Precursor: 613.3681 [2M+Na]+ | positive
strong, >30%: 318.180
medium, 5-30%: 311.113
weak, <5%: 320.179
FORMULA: C15H25N3O3
PRECURSOR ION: C30H50N6NaO6+
FRAGMENTS: 318.180 C15H25N3NaO3+
INSTRUMENT: Bruker timsTOF Pro 2
COLLISION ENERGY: stepped 20/40/60 eV
CCS: 251.2
